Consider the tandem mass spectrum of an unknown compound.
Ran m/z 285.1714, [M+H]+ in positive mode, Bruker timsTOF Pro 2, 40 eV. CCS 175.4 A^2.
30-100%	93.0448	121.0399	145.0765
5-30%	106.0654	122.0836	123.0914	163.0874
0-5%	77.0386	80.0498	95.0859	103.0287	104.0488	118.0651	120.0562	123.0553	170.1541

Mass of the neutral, [M+H]+ basis: 285.1714 - 1.0073 = 284.1641 Da
Within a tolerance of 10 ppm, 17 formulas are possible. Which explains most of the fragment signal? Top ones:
C16H20N4O +1.5 ppm, 100%
C13H21FN4O2 -2.6 ppm, 71%
C14H25N2O2P -4.4 ppm, 71%
C9H17FN10 +6.9 ppm, 59%
C16H20N4O accounts for the largest share of fragment intensity and is selected (+1.5 ppm, RDBE 9).
Sub-formulas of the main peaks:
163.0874 C9H11N2O+, loss of C7H10N2
145.0765 C9H9N2+, loss of C7H12N2O
121.0399 C6H5N2O+, loss of C10H16N2
106.0654 C7H8N+, loss of C9H13N3O
93.0448 C5H5N2+, loss of C11H16N2O
Which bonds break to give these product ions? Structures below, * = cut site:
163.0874 *C(=O)c1cccnc1NC(C)C
106.0654 *C(C)c1ccncc1
93.0448 *Nc1ncccc1*
The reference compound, CC(C)Nc1ncccc1C(=O)NC(C)c1ccncc1, has the formula C16H20N4O.
